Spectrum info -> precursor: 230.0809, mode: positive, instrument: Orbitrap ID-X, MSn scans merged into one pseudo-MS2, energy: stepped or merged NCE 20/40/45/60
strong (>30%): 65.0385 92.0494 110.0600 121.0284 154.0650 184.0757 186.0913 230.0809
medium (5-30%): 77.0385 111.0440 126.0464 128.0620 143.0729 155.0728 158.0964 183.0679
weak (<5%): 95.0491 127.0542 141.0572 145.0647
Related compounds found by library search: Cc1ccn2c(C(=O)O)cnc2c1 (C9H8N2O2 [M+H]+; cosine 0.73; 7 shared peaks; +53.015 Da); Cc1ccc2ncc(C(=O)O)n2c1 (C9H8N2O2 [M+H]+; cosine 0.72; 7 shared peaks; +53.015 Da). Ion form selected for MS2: [M+H]+. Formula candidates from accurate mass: C13H11NO3 (-1.2 ppm), C5H13ClFN5O2 (-2.4 ppm), C8H12ClN5O (+2.6 ppm), C7H12N5O2P (+3.3 ppm), C8H11F4NO2 (+4.5 ppm); 8 CHNOPSFCl formulas within 5 ppm. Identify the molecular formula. C13H11NO3. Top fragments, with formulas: 186.0913 C12H12NO+; 110.0600 C6H8NO+; 65.0385 C5H5+. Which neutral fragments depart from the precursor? CO2 (carbon dioxide) to 186.0913. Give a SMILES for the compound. Cc1cccnc1Oc1ccc(C(=O)O)cc1.
